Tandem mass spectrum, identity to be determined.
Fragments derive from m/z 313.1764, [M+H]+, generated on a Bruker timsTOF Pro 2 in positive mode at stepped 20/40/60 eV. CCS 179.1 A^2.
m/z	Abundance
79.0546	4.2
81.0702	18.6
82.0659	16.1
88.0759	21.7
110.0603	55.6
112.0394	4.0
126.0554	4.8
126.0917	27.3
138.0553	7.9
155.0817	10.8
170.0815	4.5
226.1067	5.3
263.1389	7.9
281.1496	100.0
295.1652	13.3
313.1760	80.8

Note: [M+H]+ assumed; M = 313.1764 - 1.0073 = 312.1691 Da.
10 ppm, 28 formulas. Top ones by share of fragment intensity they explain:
C15H24N2O5 +1.9 ppm, 92%
C13H26F2N2O2S +2.6 ppm, 64%
C9H25N6O4P +5.2 ppm, 64%
C16H25FN2OS +6.3 ppm, 81%
m/z 155.0817 is explained by C15H24N2O5 as C7H11N2O2+; no subformula of C16H25FN2OS matches it.
Top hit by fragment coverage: C15H24N2O5 [+1.9 ppm, RDBE 5]
Peak-by-peak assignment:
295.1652 C15H23N2O4+, loss of water (H2O)
281.1496 C14H21N2O4+, loss of methanol (CH4O)
126.0917 C7H12NO+, loss of C8H13NO4
110.0603 C6H8NO+, loss of C9H17NO4
88.0759 C4H10NO+, loss of C11H15NO4
82.0659 C5H8N+, loss of C10H17NO5
81.0702 C6H9+, loss of C9H16N2O5
Proposed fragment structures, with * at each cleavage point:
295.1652 *C(=O)C1CCC(NC(=O)C2CC(=O)N(CCOC)C2)CC1
281.1496 *CCN1CC(C(=O)NC2CCC(C(=O)O)CC2)CC1=O
110.0603 *CCN1CC(*)CC1=O
88.0759 *CN(*)CCOC
The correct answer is 4-[1-(2-methoxyethyl)-5-oxopyrrolidine-3-amido]cyclohexane-1-carboxylic acid, C15H24N2O5, SMILES COCCN1CC(C(=O)NC2CCC(C(=O)O)CC2)CC1=O.
